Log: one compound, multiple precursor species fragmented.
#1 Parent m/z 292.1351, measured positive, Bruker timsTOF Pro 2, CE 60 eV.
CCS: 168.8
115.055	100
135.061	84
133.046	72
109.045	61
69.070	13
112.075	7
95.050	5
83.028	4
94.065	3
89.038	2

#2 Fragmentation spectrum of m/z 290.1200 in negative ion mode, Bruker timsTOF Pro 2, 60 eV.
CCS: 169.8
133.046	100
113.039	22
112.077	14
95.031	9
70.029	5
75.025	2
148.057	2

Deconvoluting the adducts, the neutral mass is 291.1278 from 292.1351 as [M+H]+; 291.1273 from 290.1200 as [M-H]-.
Question: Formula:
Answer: C16H18FNO3
Question: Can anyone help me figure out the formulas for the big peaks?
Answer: from the [M+H]+ precursor, 135.061 C9H8F+; 133.046 C9H6F+; 115.055 C9H7+; 109.045 C7H6F+; 69.070 C5H9+
Question: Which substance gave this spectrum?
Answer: rac-(1R,3S)-3-[(4-fluoro-2,3-dihydro-1H-inden-1-yl)carbamoyl]cyclopentane-1-carboxylic acid
Question: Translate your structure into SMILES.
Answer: c1ccc(F)c2c1C(NC(=O)C1CCC(C(=O)O)C1)CC2
